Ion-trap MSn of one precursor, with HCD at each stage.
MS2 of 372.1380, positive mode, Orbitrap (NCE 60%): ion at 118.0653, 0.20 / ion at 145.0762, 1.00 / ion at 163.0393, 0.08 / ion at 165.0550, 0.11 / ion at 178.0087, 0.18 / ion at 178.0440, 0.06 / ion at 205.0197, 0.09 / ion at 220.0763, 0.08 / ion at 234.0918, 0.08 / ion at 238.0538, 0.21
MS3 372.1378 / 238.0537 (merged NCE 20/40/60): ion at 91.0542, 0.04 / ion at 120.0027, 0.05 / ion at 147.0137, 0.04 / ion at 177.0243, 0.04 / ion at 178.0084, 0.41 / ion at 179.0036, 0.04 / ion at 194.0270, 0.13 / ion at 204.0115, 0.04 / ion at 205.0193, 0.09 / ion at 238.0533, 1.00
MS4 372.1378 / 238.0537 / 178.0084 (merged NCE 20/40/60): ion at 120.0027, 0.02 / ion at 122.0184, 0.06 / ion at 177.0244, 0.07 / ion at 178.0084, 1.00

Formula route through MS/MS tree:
C19H22N3O3S+, minus C8H10N2 gives C11H12NO3S+
{"adduct": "[M+H]+", "formula": "C19H21N3O3S", "class": "Benzenoids > Phenol ethers > Anisoles", "smiles": "COc1cc(C2CC(c3ccccc3)=NN2C(N)=S)cc(OC)c1OC"}
